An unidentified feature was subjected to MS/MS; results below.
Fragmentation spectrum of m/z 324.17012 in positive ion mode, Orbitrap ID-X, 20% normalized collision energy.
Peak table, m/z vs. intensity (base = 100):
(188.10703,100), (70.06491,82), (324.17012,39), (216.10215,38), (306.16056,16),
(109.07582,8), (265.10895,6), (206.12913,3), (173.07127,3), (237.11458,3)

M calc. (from [M+H]+): 324.17012 - 1.0073 = 323.1628 Da
Candidates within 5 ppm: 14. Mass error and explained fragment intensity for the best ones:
C9H19F2N9O2 -0.4 ppm, 100%
C19H21N3O2 -1.7 ppm, 100%
C10H23FN7O2P -2.0 ppm, 98%
C11H23ClFN7O -2.5 ppm, 95%
Tied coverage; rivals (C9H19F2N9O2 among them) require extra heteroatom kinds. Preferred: C19H21N3O2, -1.7 ppm, RDBE 11.
Diagnostic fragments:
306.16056 C19H20N3O+, loss of water (H2O)
216.10215 C13H14NO2+, loss of C6H8N2
206.12913 C11H16N3O+, loss of C8H6O
188.10703 C12H14NO+, loss of C7H8N2O
173.07127 C10H9N2O+, loss of C9H13NO
109.07582 C6H9N2+, loss of C13H13NO2
70.06491 C4H8N+, loss of C15H14N2O2; pyrrolinium (proline/pyrrolidine immonium)
Fragment-to-structure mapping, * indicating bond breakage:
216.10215 *C(=O)C1CCCN1C(=O)Cc1ccccc1
206.12913 *N1CCCC1C(=O)Nc1cccc(C)n1
188.10703 *C1CCCN1C(=O)Cc1ccccc1
173.07127 *CCC(*)C(=O)Nc1cccc(C)n1
Pretty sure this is c1ccc(CC(=O)N2CCCC2C(=O)Nc2cccc(C)n2)cc1 - formula checks out as C19H21N3O2.
